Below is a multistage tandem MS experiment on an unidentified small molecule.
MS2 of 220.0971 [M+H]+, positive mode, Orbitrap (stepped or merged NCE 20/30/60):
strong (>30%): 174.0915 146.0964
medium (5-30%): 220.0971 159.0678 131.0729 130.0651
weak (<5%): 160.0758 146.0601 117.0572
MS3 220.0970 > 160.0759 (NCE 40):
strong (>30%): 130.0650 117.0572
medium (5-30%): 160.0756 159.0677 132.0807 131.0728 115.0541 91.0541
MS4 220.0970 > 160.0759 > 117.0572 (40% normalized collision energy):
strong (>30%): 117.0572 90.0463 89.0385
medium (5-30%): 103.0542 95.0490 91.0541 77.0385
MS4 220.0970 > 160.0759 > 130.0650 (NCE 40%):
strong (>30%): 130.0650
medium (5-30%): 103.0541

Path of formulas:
C12H14NO3+ -(C2H4O2)-> C10H10NO+ -(C2H3O)-> C8H7N+
C12H14NO3+ -(C2H4O2)-> C10H10NO+ -(CH2O)-> C9H8N+
What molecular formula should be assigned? C12H13NO3
Suggested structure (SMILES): CN1C(=O)CC(C)(C(=O)O)c2ccccc21
